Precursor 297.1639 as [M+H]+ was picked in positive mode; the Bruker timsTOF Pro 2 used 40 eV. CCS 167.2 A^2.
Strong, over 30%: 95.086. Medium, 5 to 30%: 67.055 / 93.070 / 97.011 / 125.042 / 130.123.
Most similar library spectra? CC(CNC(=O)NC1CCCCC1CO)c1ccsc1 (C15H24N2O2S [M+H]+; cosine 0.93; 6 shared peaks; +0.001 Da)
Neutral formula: C15H24N2O2S
MS2 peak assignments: 130.123 C7H16NO+, 125.042 C7H9S+, 97.011 C5H5S+, 95.086 C7H11+, 67.055 C5H7+
What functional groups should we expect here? alcohol, urea, thiophene
Putative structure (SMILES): CC(Cc1ccsc1)NC(=O)NC1CCCCC1CO
